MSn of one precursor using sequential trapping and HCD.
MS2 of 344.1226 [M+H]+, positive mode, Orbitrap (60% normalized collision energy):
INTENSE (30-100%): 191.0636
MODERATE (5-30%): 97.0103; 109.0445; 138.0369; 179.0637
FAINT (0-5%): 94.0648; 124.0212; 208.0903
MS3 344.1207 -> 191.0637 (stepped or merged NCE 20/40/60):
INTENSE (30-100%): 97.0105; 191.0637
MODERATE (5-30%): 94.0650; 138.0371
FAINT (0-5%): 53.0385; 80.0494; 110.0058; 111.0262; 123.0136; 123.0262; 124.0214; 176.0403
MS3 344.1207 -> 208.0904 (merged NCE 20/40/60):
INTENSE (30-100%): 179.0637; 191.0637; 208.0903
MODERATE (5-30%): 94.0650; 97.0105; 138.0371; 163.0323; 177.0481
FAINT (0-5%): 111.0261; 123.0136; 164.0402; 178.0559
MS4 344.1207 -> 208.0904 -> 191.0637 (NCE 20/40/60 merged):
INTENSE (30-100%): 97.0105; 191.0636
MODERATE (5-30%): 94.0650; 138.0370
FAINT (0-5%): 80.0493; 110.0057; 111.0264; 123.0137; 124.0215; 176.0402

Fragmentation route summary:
C18H19FN3OS+ -(C8H8FNO)-> C10H11N2S+
C18H19FN3OS+ -(C8H5FO)-> C10H14N3S+ -(H3N)-> C10H11N2S+
Suggest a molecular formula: C18H18FN3OS. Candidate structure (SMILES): Cn1cc(-c2cccs2)nc1CCNC(=O)Cc1ccc(F)cc1.
